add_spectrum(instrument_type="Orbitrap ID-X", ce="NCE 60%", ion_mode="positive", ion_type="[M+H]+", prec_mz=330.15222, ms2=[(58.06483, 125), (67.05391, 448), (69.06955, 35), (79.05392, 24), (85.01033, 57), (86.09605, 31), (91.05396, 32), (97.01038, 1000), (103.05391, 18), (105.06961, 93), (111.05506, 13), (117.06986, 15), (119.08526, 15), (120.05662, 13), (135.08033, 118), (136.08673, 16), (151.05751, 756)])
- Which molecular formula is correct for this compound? C19H23NO2S
- SMILES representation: COc1cccc(CCNC(=O)C2(c3cccs3)CCCC2)c1
